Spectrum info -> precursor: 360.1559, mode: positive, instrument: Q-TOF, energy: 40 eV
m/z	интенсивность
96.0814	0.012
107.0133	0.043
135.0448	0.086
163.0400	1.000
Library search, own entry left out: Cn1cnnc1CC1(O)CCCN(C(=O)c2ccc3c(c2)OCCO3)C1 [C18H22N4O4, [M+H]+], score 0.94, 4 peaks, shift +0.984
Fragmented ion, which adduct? [M+H]+
Calc. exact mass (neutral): 359.1481
Formula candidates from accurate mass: C9H23F2N9S2 (+0.1 ppm), C18H21N3O5 (+1.4 ppm), C10H25N5O7S (+3.2 ppm), C12H19F2N9S (+9.5 ppm); 71 CHNOPSFCl formulas within 10 ppm
Suggest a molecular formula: C18H21N3O5
Formula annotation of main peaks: 163.0400 C9H7O3+; 135.0448 C8H7O2+; 107.0133 C6H3O2+
SMILES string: Cc1noc(CC2(O)CCCN(C(=O)c3ccc4c(c3)OCCO4)C2)n1
